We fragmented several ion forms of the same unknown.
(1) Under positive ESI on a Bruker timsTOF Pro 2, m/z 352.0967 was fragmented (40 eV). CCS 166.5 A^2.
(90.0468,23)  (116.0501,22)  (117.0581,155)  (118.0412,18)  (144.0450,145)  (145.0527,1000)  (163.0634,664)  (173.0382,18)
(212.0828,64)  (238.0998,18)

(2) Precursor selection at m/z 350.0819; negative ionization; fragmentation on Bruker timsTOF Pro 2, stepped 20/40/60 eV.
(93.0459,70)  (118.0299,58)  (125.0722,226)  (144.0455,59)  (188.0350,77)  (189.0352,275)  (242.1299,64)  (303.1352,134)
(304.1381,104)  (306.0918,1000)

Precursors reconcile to 351.0894 from 352.0967 as [M+H]+; 351.0892 from 350.0819 as [M-H]-.
FORMULA: C15H17N3O5S
FRAGMENTS: from the [M-H]- precursor, 306.0918 C14H16N3O3S-, 144.0455 C9H6NO-, 125.0722 C6H9N2O-, 118.0299 C7H4NO-, 93.0459 C5H5N2-
SMILES: COCCn1cc(S(=O)(=O)N2CCc3cccc(C(=O)O)c32)cn1
